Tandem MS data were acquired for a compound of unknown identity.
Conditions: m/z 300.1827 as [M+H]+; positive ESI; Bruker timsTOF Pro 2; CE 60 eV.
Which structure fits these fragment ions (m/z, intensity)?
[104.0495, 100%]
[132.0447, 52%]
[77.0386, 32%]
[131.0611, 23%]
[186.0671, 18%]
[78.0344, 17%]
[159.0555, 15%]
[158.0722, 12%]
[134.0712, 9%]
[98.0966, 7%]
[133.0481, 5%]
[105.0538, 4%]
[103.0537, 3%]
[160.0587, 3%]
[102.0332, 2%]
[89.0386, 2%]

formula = C16H21N5O
name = 2-methyl-N-(1-methylpiperidin-4-yl)-4-(1H-1,2,4-triazol-1-yl)benzamide
smiles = Cc1cc(-n2cncn2)ccc1C(=O)NC1CCN(C)CC1
